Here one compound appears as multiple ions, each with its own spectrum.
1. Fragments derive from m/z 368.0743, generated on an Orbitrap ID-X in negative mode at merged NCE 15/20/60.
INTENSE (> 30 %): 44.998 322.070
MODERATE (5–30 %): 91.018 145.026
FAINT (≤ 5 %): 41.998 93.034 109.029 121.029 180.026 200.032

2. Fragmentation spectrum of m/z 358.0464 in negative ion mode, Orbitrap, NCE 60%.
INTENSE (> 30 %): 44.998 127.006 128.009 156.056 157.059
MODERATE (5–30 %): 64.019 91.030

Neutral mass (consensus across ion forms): 323.0761 from 368.0743 as [M+HCOO]-, 323.0770 from 358.0464 as [M+Cl]-
Q: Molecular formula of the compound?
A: C16H12F3NO3
Q: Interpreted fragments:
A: from the [M+HCOO]- precursor, 145.026 C7H4F3-, 109.029 C6H5O2-, 93.034 C6H5O-, 91.018 C6H3O-, 44.998 CHO2-
Q: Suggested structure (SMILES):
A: c1(C(=O)NCc2cccc(C(F)(F)F)c2)ccc2c(c1)OCO2
Q: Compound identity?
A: N-[3-(trifluoromethyl)benzyl]-1,3-benzodioxole-5-carboxamide
